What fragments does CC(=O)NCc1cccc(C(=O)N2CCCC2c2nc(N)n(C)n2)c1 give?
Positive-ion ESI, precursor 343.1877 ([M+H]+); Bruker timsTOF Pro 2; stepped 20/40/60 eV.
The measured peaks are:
(77.039 67) = C6H5+; (79.055 74) = C6H7+; (106.066 440) = C7H8N+; (107.059 55) = C6H7N2+; (134.060 170) = C8H8NO+; (151.098 229) = C7H11N4+; (176.071 706) = C10H10NO2+; (343.189 1000) = C17H23N6O2+
Ion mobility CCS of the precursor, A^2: 180.3
